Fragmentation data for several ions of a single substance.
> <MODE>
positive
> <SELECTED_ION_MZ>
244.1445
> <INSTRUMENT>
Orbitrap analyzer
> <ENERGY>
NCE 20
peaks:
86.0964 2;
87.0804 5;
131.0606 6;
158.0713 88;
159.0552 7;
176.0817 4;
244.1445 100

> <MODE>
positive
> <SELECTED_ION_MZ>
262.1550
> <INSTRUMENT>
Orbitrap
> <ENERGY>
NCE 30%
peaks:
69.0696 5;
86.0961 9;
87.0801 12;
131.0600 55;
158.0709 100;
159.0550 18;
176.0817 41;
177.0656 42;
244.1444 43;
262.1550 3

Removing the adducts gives 261.1478 from 244.1445 as [M+H-H2O]+; 261.1477 from 262.1550 as [M+H]+.
FORMULA	C14H19N3O2
FRAGMENTS	from the [M+H-H2O]+ precursor, 176.0817 C9H10N3O+, 159.0552 C9H7N2O+, 158.0713 C9H8N3+, 131.0606 C8H7N2+, 87.0804 C5H11O+
SMILES	CC(O)C(C)(C)NC(=O)Cc1cn2ccccc2n1
